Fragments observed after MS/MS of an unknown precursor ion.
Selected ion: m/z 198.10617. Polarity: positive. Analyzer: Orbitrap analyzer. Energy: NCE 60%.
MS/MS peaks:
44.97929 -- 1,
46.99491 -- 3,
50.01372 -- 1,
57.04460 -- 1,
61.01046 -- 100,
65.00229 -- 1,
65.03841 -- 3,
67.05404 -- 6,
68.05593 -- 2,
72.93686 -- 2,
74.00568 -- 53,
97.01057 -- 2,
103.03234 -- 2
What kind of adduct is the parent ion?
[M+H]+
Write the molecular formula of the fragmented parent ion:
C9H16N3S+
Anyone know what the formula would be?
C9H15N3S
Rings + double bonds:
4
Functional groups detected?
tertiary amine, thioether, alkyne
Structure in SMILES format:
N1=C(SC)NCN(C(C)(C)C#C)C1
